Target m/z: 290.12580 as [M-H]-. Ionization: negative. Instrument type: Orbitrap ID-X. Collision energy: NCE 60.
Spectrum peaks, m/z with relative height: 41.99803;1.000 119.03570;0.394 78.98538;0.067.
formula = C13H17N5O3
fragments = 119.03570 C5H3N4-, 41.99803 CNO-
rdbe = 8
smiles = CCC(CC)(CNC(=O)c1nc2ncccn2n1)C(=O)O
